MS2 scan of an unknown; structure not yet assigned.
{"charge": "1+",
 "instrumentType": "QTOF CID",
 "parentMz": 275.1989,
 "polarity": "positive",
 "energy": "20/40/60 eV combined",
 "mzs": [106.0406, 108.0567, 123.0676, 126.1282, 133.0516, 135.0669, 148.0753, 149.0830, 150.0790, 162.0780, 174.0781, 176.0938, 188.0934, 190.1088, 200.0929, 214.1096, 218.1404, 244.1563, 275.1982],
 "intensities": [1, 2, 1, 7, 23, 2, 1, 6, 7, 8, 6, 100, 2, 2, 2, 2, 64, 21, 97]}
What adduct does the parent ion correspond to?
[M+H]+
Monoisotopic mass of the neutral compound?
274.1906
Formula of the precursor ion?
C14H23N6+
What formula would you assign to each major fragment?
244.1563 C13H18N5+; 218.1404 C11H16N5+; 176.0938 C8H10N5+; 162.0780 C7H8N5+; 133.0516 C6H5N4+
How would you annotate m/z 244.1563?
C13H18N5+
Losses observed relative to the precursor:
CH5N (methylamine) to 244.1563
Which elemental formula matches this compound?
C14H22N6
Calculate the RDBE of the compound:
7
What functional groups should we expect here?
tertiary amine; aniline nitrogen; piperazine; pyrazole; pyrimidine
What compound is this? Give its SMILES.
CC(C)C1CN(C)CCN1c1ncnc2c1cnn2C
